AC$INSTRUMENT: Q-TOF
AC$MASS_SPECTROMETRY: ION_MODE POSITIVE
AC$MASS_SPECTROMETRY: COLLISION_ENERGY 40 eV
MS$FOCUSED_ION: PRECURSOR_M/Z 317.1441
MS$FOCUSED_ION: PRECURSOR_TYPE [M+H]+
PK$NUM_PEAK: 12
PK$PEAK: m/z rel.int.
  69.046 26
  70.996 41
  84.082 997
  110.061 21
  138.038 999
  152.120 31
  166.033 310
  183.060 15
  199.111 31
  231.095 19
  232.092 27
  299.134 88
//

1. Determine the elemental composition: C16H20N4OS
2. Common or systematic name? rac-2-(2-cyclopropyl-1,3-thiazol-4-yl)-N-[(1R,2S)-2-(1H-imidazol-1-yl)cyclopentyl]acetamide
3. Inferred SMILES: O=C(Cc1csc(C2CC2)n1)NC1CCCC1n1ccnc1
